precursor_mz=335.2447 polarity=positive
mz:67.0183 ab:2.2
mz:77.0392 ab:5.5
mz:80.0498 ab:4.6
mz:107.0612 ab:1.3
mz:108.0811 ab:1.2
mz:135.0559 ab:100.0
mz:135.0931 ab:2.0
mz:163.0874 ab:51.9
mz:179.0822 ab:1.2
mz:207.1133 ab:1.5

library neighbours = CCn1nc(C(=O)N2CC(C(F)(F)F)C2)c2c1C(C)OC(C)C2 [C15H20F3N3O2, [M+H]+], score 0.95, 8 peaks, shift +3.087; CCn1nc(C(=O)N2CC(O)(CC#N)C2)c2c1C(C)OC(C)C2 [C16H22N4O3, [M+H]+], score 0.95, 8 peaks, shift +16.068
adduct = [M+H]+
neutral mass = 334.2369
formula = C18H30N4O2
fragments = 163.0874 C9H11N2O+, 135.0559 C7H7N2O+, 80.0498 C5H6N+
smiles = CCn1nc2c(c1C(=O)N1CCC(N(C)C)CC1)CC(C)OC2C
instrument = Bruker timsTOF Pro 2
collision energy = 60 eV
ccs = 185.5
